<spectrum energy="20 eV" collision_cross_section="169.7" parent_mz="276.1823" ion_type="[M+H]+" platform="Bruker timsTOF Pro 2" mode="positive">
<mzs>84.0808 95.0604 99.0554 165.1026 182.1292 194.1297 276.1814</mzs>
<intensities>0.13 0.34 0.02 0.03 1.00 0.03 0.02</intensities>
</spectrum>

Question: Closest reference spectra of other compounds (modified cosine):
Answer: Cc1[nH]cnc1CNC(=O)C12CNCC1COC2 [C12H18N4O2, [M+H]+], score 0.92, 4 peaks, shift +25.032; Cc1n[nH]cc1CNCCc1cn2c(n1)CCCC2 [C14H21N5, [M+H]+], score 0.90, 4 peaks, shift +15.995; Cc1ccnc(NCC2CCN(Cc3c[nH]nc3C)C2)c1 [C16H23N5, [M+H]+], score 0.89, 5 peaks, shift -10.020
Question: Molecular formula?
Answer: C14H21N5O
Question: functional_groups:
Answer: secondary amine, pyrazole
Question: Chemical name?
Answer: (1S,2R)-N-[(3-methyl-1H-pyrazol-4-yl)methyl]-2-[(1-methyl-1H-pyrazol-4-yl)oxy]cyclopentan-1-amine
Question: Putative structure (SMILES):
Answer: Cc1n[nH]cc1CNC1CCCC1Oc1cnn(C)c1
